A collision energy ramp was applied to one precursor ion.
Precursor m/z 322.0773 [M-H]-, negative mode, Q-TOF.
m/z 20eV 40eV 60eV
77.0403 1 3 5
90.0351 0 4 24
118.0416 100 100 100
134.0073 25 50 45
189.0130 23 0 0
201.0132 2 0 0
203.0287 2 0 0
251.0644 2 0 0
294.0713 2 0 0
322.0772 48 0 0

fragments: 189.0130 C9H5N2OS-, 134.0073 C7H4NS-, 118.0416 C6H4N3-
formula: C16H13N5OS
smiles: O=C(Cn1nnc2ccccc21)NCc1nc2ccccc2s1
